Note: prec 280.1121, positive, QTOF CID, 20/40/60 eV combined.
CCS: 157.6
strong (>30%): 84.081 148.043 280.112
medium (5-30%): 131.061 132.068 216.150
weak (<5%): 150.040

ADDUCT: [M+H]+
FORMULA: C13H17N3O2S
SMILES: Cc1nc2ccccc2n1S(=O)(=O)N1CCCCC1
NAME: 2-methyl-1-(piperidine-1-sulfonyl)-1H-1,3-benzodiazole
